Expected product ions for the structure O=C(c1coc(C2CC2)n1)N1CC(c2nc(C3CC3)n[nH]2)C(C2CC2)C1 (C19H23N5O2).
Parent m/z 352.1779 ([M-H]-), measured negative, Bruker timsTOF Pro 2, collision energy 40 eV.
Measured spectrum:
strong (>30%): 188.119 352.178 217.145 215.129
medium (5-30%): 174.104 121.065 186.104 172.088 151.051 134.071 186.092 147.081
weak (<5%): 151.053 149.036 135.055 173.083 171.080 200.119
